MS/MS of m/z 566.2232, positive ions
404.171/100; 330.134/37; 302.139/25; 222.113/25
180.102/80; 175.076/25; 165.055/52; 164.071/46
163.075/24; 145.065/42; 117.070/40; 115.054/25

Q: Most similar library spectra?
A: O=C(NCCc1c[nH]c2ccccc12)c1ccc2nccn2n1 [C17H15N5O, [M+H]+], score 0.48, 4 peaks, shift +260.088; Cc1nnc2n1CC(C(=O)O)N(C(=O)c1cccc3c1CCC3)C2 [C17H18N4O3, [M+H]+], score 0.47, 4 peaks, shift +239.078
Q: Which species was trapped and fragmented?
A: [M+H]+
Q: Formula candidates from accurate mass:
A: C27H35NO12 (0.0 ppm), C19H36F5NO12 (+0.3 ppm), C32H29ClFN7 (+0.4 ppm), C24H39Cl2FN5O3P (+1.4 ppm), C25H38Cl2F5NO3 (+1.8 ppm); 239 CHNOPSFCl formulas within 5 ppm
Q: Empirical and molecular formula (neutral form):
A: C27H35NO12
Q: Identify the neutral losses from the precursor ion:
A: C6H10O5 (an anhydrohexose) to 404.171
Q: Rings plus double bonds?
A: 11
Q: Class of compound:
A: Lipids and lipid-like molecules > Prenol lipids > Terpene glycosides
Q: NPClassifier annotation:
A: Alkaloids > Tyrosine alkaloids > Terpenoid tetrahydroisoquinoline alkaloids
Q: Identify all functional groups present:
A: ester, amide, phenol, alcohol, methoxy, glycoside, benzene ring
Q: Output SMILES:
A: C=CC1C(OC2OC(CO)C(O)C(O)C2O)OC=C(C(=O)OC)C1CC1c2cc(O)c(O)cc2CCN1C(C)=O
Q: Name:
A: Ipecoside
Q: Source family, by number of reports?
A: Rubiaceae
Q: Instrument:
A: Orbitrap ID-X, MSn scans merged into one pseudo-MS2
Q: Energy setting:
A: merged NCE 15/20/40/60
